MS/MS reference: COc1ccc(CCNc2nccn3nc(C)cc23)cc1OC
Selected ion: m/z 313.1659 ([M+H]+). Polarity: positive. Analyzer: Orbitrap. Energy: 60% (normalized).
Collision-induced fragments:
79.0541 | 21 (C6H7+) / 103.0541 | 17 (C8H7+) / 105.0698 | 43 (C8H9+) / 107.0490 | 9 (C7H7O+) / 118.0412 | 10 (C8H6O+) / 121.0647 | 13 (C8H9O+) / 133.0648 | 26 (C9H9O+) / 134.0725 | 29 (C9H10O+) / 135.0441 | 25 (C8H7O2+) / 135.0804 | 10 (C9H11O+) / 150.0676 | 100 (C9H10O2+) / 165.0911 | 58 (C10H13O2+)
